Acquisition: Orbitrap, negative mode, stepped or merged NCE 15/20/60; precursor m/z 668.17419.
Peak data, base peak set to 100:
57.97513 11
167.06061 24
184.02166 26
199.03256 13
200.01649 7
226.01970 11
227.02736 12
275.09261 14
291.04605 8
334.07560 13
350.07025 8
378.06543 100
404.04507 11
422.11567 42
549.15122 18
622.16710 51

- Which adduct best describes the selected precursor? [M+HCOO]-
- Which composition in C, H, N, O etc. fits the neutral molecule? C29H27F2N7O5S
- Precursor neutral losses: CH2O2 (formic acid from the adduct) to 622.16710
- Is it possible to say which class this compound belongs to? Benzene and substituted derivatives / N-phenylureas
- Which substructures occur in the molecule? methoxy; tertiary amine; urea; benzene ring; thiophene; pyrimidine; aryl fluoride
- Structure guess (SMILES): c1ccc(F)c(Cn2c(=O)n(-c3ccc(OC)nn3)c(=O)c3c(CN(C)C)c(-c4ccc(NC(=O)NOC)cc4)sc32)c1F
- Name: Relugolix
